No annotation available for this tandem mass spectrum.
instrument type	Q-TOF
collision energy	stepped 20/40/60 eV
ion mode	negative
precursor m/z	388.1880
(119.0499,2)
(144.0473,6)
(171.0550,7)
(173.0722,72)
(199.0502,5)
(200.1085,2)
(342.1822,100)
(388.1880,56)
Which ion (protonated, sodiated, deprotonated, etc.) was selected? [M+HCOO]-
Neutral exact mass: 343.1896
Main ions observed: 342.1822 C19H24N3O3-; 173.0722 C10H9N2O-; 171.0550 C10H7N2O-
Identify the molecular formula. C19H25N3O3
Compound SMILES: CC1(C)CC(NC(=O)NCc2coc(-c3ccccc3)n2)C(C)(C)O1
